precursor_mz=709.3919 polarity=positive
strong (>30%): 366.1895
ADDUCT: [2M+Na]+
FORMULA: C18H25N5O2
FRAGMENTS: 366.1895 C18H25N5NaO2+
INSTRUMENT: Bruker timsTOF Pro 2
COLLISION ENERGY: stepped 20/40/60 eV
CCS: 252.0
